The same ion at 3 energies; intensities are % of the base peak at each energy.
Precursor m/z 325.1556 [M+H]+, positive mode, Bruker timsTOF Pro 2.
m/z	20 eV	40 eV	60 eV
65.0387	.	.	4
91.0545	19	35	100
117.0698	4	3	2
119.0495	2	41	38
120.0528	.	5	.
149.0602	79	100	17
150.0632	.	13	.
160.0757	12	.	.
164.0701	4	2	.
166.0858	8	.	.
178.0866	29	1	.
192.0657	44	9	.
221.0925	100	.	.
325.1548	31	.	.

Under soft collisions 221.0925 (C11H13N2O3+) leads; under hard collisions 91.0545 (C7H7+) leads.
Q: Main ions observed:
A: 221.0925 C11H13N2O3+, 192.0657 C10H10NO3+, 178.0866 C10H12NO2+, 160.0757 C10H10NO+, 149.0602 C9H9O2+, 119.0495 C8H7O+, 91.0545 C7H7+
Q: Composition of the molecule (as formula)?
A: C19H20N2O3
Q: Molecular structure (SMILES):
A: O=C(NCCc1ccc2c(c1)OCO2)N1CCC1c1ccccc1
